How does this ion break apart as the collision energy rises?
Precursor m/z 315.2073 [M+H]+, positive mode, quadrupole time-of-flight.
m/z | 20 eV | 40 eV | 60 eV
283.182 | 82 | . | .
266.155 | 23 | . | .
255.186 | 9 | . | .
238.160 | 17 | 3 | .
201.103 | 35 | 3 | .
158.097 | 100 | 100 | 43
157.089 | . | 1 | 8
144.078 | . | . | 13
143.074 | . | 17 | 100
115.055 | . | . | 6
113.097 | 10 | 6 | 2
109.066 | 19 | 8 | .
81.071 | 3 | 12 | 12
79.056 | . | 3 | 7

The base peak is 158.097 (C11H12N+) when the collision energy is low and 143.074 (C10H9N+) when it is high.
Fragments	283.182 C18H23N2O+; 266.155 C18H20NO+; 201.103 C12H13N2O+; 158.097 C11H12N+; 143.074 C10H9N+; 109.066 C7H9O+; 81.071 C6H9+
Formula	C19H26N2O2
Smiles	COC1(C(=O)NCCc2c[nH]c3c(C)cccc23)CCCCC1
